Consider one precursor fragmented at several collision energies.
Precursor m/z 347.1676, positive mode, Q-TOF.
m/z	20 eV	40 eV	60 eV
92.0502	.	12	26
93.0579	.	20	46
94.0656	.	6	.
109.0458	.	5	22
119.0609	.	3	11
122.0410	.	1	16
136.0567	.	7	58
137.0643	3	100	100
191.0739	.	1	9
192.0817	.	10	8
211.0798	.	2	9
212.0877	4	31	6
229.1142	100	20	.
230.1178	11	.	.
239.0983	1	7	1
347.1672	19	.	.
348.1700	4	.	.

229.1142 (C14H14FN2+) rules the low-energy spectrum, and 137.0643 (C8H8FN+) rules the high-energy one.
Fragmented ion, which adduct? [M+H]+
Fragment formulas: 229.1142 C14H14FN2+; 212.0877 C14H11FN+; 192.0817 C14H10N+; 137.0643 C8H8FN+; 136.0567 C8H7FN+; 122.0410 C7H5FN+; 119.0609 C7H7N2+; 109.0458 C7H6F+
So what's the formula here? C21H19FN4
In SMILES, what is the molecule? c1cc(F)ccc1C(Cn1cnc2ccccc21)NCc1ccccn1
